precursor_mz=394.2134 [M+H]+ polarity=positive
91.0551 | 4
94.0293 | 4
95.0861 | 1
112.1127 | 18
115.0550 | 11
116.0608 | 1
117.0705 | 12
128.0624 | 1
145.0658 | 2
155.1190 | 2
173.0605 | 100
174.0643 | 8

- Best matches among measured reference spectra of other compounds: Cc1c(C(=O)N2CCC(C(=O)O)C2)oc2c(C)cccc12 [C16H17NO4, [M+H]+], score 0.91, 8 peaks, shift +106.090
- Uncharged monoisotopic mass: 393.2052
- Which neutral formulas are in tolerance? C23H27N3O3 (+2.2 ppm), C13H28FN9O2S (-2.4 ppm), C15H32ClN7OS (-4.2 ppm); 61 CHNOPSFCl formulas within 10 ppm
- Formula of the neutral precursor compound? C23H27N3O3
- What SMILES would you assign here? Cc1c(C(=O)NCCC2CCCN(C(=O)c3ccc[nH]3)C2)oc2c(C)cccc12
- Instrument: Bruker timsTOF Pro 2
- Energy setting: 60 eV
- Collision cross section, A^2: 199.6
